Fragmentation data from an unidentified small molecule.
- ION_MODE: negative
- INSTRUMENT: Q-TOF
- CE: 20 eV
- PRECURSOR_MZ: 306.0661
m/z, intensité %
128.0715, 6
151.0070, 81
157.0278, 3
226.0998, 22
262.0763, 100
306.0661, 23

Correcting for [M-H]-, the parent compound comes out at 306.0661 + 1.0073 = 307.0734 Da.
Taking C14H14ClN3O3 from the 61 candidates at 10 ppm (+3.3 ppm error, RDBE 9).
Working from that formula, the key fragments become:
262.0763 C13H13ClN3O-, loss of carbon dioxide (CO2)
226.0998 C13H12N3O-, loss of CHClO2
151.0070 C7H4ClN2-, loss of C7H9NO3
128.0715 C6H10NO2-, loss of C8H3ClN2O
Observed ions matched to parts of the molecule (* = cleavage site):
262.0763 *CC1CCCN1C(=O)c1cnn2cccc(Cl)c12
226.0998 *CC1CCCN1C(=O)c1cnn2cccc(*)c12
151.0070 *c1cnn2cccc(Cl)c12
128.0715 *N1CCCC1CC(=O)O
Solution: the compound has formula C14H14ClN3O3 and SMILES c12c(Cl)cccn1ncc2C(=O)N1CCCC1CC(=O)O.
